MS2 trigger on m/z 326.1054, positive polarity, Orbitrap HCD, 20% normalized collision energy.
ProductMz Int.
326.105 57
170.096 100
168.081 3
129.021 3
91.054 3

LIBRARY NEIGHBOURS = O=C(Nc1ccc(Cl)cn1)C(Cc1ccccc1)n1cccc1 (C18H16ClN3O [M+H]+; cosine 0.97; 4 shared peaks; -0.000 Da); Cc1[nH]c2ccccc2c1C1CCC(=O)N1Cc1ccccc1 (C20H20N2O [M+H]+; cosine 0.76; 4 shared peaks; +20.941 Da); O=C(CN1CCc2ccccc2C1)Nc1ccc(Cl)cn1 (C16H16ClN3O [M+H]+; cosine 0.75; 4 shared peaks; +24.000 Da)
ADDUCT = [M+H]+
CANDIDATE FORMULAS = C18H16ClN3O (-0.2 ppm), C10H19F4NO4S (+3.2 ppm), C14H17FN3O3P (-3.2 ppm), C11H13ClFN9 (+4.5 ppm), C16H15N5OS (-4.9 ppm); 26 CHNOPSFCl formulas within 5 ppm
FORMULA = C18H16ClN3O
FRAGMENTS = 170.096 C12H12N+, 129.021 C5H6ClN2+
SMILES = O=C(Nc1ccc(Cl)nc1)C(Cc1ccccc1)n1cccc1
